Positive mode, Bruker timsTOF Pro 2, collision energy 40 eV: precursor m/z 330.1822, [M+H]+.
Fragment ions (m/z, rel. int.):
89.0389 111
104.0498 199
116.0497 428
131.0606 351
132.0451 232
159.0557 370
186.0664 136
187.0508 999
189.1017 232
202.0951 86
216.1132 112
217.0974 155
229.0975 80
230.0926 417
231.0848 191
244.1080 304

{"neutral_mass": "329.1739", "formula": "C18H23N3O3", "rdbe": "9", "groups": "amide, pyridine, morpholine", "smiles": "C1CC1c1cc(C(=O)N2CCOC(C)C2)c2c(C(C)C)noc2n1"}
